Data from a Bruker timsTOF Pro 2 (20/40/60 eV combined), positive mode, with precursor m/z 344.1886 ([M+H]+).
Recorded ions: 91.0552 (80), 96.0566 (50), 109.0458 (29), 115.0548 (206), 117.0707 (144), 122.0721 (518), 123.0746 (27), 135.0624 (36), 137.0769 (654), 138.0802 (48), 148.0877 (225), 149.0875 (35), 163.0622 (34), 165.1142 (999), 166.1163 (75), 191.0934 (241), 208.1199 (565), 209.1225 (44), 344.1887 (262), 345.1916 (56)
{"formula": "C18H22FN5O", "smiles": "Cc1ccc(C(C)NC(=O)N2CCN(c3cccnn3)CC2)cc1F"}
